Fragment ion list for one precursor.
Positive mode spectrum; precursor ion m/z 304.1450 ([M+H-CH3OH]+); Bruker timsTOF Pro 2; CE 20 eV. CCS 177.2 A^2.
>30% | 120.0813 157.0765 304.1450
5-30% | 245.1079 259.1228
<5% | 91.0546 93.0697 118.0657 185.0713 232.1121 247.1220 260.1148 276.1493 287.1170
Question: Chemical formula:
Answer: C20H21N3O2
Question: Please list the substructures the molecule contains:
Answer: amide; methoxy; benzene ring; pyrazole
Question: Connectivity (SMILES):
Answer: COCc1ccccc1CNC(=O)Cc1cnn(-c2ccccc2)c1
